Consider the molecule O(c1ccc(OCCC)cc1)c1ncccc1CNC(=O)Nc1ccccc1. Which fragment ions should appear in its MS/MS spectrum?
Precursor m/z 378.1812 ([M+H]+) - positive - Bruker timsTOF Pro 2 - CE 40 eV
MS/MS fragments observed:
154.0658 3 C11H8N+
172.0766 20 C11H10NO+
182.0611 7 C12H8NO+
188.0715 4 C11H10NO2+
200.0712 100 C12H10NO2+
230.1184 5 C14H16NO2+
242.1187 12 C15H16NO2+
